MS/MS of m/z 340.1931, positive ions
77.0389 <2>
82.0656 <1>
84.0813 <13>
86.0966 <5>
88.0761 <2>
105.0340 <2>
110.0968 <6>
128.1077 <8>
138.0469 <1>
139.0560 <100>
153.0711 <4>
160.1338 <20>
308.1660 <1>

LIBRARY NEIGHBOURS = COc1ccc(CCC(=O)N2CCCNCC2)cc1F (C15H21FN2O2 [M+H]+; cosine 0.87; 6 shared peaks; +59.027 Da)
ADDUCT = [M+H]+
NEUTRAL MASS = 339.1846
FORMULA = C18H26FNO4
SMILES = COCC1CN(C(=O)CCc2ccc(OC)c(F)c2)CC(C)(C)O1
INSTRUMENT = Bruker timsTOF Pro 2
COLLISION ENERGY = 40 eV
CCS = 182.3
